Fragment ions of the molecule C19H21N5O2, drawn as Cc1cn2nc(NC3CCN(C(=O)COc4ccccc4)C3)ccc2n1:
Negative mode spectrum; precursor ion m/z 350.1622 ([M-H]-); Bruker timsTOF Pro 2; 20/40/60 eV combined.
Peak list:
(350.162, 100)
(216.126, 45)
(93.035, 17)
(147.068, 13)
(132.056, 12)
(187.099, 4)
(131.048, 3)
(199.099, 3)
